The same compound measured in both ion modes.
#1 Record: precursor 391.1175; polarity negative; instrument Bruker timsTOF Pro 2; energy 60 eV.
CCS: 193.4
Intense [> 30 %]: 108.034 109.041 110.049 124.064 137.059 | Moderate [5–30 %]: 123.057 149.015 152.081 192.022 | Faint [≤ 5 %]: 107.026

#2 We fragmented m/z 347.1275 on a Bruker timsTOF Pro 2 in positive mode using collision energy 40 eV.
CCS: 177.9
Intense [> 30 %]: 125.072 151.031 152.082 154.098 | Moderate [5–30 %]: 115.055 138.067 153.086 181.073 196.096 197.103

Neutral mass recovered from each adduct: 346.1193 from 391.1175 as [M+HCOO]-, 346.1202 from 347.1275 as [M+H]+.
{"formula": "C17H19ClN4O2", "fragments": "from the [M+HCOO]- precursor, 192.022 C10H7ClNO-, 152.081 C7H10N3O-, 123.057 C6H7N2O-, 109.041 C5H5N2O-", "smiles": "Cn1nc(O)c2c1CN(C(=O)NC1CCc3cc(Cl)ccc31)CC2"}
